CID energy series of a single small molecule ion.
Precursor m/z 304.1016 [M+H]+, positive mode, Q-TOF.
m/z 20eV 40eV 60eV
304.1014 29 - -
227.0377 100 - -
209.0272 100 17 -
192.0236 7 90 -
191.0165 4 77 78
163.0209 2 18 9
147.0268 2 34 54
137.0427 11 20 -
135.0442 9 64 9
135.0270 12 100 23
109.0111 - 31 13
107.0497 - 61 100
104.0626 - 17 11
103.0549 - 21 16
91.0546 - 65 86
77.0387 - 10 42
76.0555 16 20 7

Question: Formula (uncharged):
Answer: C13H18FNO4S
Question: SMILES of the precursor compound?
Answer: CC(C)c1ccc(C(=O)O)cc1S(=O)(=O)N(C)CCF
